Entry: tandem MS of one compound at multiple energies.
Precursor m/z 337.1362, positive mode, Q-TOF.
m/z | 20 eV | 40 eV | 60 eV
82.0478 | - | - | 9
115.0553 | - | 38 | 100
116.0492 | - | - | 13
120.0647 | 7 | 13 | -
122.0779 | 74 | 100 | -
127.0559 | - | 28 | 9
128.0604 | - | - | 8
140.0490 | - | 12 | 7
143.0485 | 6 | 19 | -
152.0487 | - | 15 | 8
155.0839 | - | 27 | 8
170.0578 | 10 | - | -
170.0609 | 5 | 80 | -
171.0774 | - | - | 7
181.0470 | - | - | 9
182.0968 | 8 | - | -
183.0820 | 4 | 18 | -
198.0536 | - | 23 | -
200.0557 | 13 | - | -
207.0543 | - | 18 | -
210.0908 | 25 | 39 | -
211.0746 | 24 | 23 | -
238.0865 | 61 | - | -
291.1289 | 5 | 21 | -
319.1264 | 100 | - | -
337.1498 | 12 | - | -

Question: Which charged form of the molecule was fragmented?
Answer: [M+H]+
Question: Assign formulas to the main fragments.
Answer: 319.1264 C17H17F2N2O2+; 291.1289 C16H17F2N2O+; 238.0865 C15H12NO2+; 207.0543 C13H7N2O+; 198.0536 C12H8NO2+; 152.0487 C11H6N+; 140.0490 C10H6N+; 122.0779 C5H10F2N+
Question: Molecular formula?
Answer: C17H18F2N2O3
Question: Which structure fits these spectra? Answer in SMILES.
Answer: CC(O)CN(CC(F)F)C(=O)c1noc2c1CCc1ccccc1-2
Question: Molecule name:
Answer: N-(2,2-difluoroethyl)-N-(2-hydroxypropyl)-4H,5H-naphtho[2,1-d][1,2]oxazole-3-carboxamide
